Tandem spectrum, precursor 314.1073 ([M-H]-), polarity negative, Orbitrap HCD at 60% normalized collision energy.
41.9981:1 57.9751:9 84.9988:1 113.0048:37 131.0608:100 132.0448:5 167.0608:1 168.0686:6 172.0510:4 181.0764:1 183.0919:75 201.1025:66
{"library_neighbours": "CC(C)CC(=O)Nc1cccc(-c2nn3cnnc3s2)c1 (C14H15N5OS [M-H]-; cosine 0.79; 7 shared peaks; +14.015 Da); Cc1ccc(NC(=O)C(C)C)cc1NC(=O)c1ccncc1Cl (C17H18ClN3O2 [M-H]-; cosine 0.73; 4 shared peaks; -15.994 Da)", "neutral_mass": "315.1154", "formula": "C15H17N5OS", "fragments": "132.0448 C8H6NO-", "groups": "amide, benzene ring", "smiles": "Cc1cc(-c2nn3c(C)nnc3s2)ccc1NC(=O)C(C)C", "name": "2-methyl-N-[2-methyl-4-(3-methyl[1,2,4]triazolo[3,4-b][1,3,4]thiadiazol-6-yl)phenyl]propanamide"}
